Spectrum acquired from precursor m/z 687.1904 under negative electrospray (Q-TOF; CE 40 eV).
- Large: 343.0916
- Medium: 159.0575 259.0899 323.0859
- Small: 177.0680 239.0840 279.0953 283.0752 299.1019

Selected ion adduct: [2M-H]-. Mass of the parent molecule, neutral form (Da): 344.0984. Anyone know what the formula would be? C15H15F3N2O4. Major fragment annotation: 343.0916 C15H14F3N2O4-. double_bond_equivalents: 8. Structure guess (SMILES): CNC(=O)c1cccc(C(=O)N2CC(C(=O)O)C(C(F)(F)F)C2)c1. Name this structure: (3S,4S)-1-[3-(methylcarbamoyl)benzoyl]-4-(trifluoromethyl)pyrrolidine-3-carboxylic acid.
